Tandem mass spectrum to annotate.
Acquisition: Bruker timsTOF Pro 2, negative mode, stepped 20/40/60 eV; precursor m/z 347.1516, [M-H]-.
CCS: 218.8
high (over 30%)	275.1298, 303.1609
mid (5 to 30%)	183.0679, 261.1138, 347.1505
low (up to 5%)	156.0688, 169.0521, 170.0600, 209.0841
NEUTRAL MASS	348.1586
NEUTRAL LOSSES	CO2 (carbon dioxide) to 303.1609
FORMULA	C20H20N4O2
GROUPS	carboxylic acid; benzene ring; pyrazole; pyrimidine
SMILES	n1c(C=Cc2cnn(Cc3ccccc3)c2)ncc(C(=O)O)c1C(C)C
